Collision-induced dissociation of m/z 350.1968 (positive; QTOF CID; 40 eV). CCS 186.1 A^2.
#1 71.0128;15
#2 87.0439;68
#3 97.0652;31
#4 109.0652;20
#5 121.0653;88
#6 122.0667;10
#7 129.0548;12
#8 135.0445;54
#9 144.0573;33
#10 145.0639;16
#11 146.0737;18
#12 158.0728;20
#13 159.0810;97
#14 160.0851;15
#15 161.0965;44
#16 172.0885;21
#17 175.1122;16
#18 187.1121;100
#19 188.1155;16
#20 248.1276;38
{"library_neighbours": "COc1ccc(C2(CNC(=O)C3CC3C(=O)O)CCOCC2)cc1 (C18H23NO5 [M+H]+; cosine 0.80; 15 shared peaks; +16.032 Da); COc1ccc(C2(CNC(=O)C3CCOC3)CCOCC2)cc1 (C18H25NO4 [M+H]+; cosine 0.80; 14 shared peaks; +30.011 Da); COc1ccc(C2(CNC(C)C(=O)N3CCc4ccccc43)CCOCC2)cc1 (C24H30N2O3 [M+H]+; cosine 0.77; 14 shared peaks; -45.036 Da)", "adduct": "[M+H]+", "formula": "C19H27NO5", "fragments": "187.1121 C13H15O+, 159.0810 C11H11O+, 121.0653 C8H9O+", "smiles": "COc1ccc(C2(CNC(=O)CC3OCCCO3)CCOCC2)cc1", "name": "2-(1,3-dioxan-2-yl)-N-{[4-(4-methoxyphenyl)oxan-4-yl]methyl}acetamide"}
